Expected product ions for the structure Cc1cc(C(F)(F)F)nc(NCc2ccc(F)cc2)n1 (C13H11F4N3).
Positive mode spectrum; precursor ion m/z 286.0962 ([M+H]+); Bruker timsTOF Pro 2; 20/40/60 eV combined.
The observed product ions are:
S over 30%: 109.045, 286.097. M 5 to 30%: 83.030, 190.059, 266.091.
CCS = 156.9
